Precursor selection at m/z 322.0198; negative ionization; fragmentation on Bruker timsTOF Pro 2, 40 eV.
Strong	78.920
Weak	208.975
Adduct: [M-H]-
Neutral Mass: 323.0269
Fragments: 78.920 Br-
Formula: C13H14BrN3O2
Rdbe: 8
Groups: amide; pyridine; aryl bromide
Smiles: Cc1cnc(NC(=O)c2cc(C(C)C)no2)c(Br)c1
